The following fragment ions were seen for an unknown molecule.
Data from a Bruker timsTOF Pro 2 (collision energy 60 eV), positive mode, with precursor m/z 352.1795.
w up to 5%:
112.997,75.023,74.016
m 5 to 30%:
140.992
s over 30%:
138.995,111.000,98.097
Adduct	[M+H]+
Formula	C18H26ClN3O2
Smiles	CC(C)C(NC(=O)c1ccccc1Cl)C(=O)N1CCC(CN)CC1
